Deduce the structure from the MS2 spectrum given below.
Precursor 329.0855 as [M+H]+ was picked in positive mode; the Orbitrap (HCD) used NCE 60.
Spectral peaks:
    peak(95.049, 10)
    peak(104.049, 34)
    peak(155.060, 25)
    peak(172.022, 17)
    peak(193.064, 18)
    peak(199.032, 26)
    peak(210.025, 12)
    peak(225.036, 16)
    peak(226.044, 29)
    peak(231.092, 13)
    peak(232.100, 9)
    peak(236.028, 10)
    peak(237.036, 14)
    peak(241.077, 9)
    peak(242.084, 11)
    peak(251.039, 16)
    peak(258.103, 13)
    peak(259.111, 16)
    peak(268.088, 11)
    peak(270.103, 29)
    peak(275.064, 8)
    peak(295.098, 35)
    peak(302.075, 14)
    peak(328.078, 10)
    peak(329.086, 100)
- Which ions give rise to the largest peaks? 251.039 C13H7N4S+, 226.044 C12H8N3S+, 225.036 C12H7N3S+
- What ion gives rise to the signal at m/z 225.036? C12H7N3S+
- Mass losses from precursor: C6H6 (benzene) to 251.039
- Best-fit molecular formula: C19H12N4S
- RDBE: 16
- Name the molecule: 5-amino-3,4-diphenylthieno[2,3-c]pyridazine-6-carbonitrile
- Structure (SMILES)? N#Cc1sc2nnc(-c3ccccc3)c(-c3ccccc3)c2c1N
